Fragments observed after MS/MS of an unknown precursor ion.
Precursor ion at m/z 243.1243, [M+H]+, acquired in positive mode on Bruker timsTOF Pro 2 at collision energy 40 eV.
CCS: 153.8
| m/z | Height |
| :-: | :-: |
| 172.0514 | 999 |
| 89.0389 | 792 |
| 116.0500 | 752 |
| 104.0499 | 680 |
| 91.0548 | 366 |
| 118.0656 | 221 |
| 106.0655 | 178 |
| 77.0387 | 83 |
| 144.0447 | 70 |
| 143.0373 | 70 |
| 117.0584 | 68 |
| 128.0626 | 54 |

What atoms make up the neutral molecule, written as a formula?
C13H14N4O
Structure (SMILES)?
O=C(NCC1CC1)c1nn[nH]c1-c1ccccc1
